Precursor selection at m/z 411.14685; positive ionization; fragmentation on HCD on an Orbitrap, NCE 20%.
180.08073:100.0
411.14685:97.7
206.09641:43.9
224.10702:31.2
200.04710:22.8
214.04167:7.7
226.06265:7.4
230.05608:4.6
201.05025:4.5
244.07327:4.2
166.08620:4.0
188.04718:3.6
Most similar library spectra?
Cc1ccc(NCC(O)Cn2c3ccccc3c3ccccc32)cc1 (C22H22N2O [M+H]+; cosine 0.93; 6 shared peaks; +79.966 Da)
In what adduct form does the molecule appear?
[M+H]+
Candidate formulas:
C23H23ClN2O3 (-0.4 ppm), C19H27ClF3O2P (+1.6 ppm), C18H24Cl2N6O (+1.7 ppm), C13H26N6O5S2 (-2.5 ppm), C18H32Cl2N2S2 (+2.9 ppm); 91 CHNOPSFCl formulas within 5 ppm
What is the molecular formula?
C23H23ClN2O3
Annotated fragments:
224.10702 C15H14NO+; 206.09641 C15H12N+; 180.08073 C13H10N+
How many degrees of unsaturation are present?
13
Translate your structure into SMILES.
COc1cc(NCC(O)Cn2c3ccccc3c3ccccc32)c(OC)cc1Cl
